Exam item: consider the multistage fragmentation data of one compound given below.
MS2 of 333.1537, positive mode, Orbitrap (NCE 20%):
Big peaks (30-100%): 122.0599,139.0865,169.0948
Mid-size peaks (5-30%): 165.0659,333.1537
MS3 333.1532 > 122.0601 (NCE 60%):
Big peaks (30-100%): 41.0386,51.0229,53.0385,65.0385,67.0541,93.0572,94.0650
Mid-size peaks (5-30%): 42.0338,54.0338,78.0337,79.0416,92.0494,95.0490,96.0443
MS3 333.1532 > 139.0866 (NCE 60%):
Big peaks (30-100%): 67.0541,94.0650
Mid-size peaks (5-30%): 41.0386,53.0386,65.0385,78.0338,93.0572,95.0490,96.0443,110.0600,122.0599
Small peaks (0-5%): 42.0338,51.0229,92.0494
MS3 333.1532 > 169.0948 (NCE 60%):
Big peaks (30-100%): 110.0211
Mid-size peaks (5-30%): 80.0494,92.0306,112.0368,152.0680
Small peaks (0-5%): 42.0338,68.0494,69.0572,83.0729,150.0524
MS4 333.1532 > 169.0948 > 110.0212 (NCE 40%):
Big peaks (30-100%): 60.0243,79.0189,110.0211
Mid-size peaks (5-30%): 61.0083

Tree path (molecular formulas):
C14H20F3N4O2+ -(C7H12F3N3O)-> C7H8NO+
C14H20F3N4O2+ -(C7H9F3N2O)-> C7H11N2O+
C14H20F3N4O2+ -(C8H8N2O2)-> C6H12F3N2+ -(C3H9N)-> C3H3F3N+
ADDUCT: [M+H]+
FORMULA: C14H19F3N4O2
SMILES: Cc1c[nH]c(=O)c(CNC(=O)NC2CCN(CC(F)(F)F)C2)c1
